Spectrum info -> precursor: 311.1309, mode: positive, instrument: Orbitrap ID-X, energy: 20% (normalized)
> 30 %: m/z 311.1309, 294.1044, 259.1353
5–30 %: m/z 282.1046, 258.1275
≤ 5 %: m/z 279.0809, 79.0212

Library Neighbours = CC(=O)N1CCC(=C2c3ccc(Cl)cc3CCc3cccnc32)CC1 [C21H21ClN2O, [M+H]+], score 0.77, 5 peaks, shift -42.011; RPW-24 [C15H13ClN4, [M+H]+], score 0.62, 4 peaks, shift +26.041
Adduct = [M+H]+
Formula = C19H19ClN2
Neutral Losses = H3N (ammonia) to 294.1044
Class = Organoheterocyclic compounds / Benzocycloheptapyridines
Name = Desloratadine
Smiles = Clc1ccc2c(c1)CCc1cccnc1C2=C1CCNCC1
